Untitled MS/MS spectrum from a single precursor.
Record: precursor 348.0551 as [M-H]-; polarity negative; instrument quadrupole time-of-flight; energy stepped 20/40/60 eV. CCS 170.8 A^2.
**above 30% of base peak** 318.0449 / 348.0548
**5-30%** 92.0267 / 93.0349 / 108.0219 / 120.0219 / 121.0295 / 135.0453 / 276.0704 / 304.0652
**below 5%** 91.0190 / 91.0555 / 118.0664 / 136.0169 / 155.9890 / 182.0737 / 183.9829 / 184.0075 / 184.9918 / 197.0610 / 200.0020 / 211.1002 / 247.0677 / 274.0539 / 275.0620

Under [M-H]-, neutral M equals 348.0551 + 1.0073 = 349.0624 Da.
103 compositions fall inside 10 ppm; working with C16H15NO6S (+1.1 ppm; RDBE 10).
With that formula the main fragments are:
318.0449 C15H12NO5S-, loss of formaldehyde (CH2O)
135.0453 C8H7O2-, loss of C8H7NO4S
108.0219 C6H4O2-, loss of C10H10NO4S
93.0349 C6H5O-, loss of C10H9NO5S
92.0267 C6H4O-, loss of C10H10NO5S
Fragment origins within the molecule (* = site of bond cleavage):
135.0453 *Cc1ccc(C(=O)O)cc1
The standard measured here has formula C16H15NO6S and structure O=C(O)c1ccc(CCNS(=O)(=O)c2ccc3c(c2)OCO3)cc1.
